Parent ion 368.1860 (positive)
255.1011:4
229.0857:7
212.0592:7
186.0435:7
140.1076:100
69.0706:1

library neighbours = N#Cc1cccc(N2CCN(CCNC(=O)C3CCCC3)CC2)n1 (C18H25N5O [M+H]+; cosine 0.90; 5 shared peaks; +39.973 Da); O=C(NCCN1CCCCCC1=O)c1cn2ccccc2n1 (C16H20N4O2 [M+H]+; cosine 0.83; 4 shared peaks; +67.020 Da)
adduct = [M+H]+
formula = C17H26ClN5O2
smiles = COc1ncc(Cl)c(N2CCN(CCNC(=O)C3CCCC3)CC2)n1
instrument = Bruker timsTOF Pro 2
collision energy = 40 eV
ccs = 193.7
